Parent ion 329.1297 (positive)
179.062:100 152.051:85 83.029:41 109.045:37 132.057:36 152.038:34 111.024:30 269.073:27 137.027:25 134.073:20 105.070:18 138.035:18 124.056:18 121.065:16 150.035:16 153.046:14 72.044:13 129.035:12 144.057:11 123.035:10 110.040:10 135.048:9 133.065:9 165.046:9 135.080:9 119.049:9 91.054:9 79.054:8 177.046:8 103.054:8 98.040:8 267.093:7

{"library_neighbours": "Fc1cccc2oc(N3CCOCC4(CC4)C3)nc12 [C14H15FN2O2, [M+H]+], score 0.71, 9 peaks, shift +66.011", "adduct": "[M+H]+", "neutral_mass": "328.1223", "candidate_formulas": "C18H17FN2O3 (+0.3 ppm), C15H22Cl2N4 (+0.8 ppm), C11H23ClFN4O2P (-2.1 ppm); 30 CHNOPSFCl formulas within 5 ppm", "formula": "C18H17FN2O3", "precursor_ion": "C18H18FN2O3+", "diagnostic_ions": "109.045 = fluorobenzyl", "groups": "methoxy; benzene ring; morpholine; aryl fluoride", "smiles": "COc1ccc(C2CN(c3nc4ccc(F)cc4o3)CCO2)cc1", "instrument": "Orbitrap ID-X", "collision_energy": "NCE 60"}
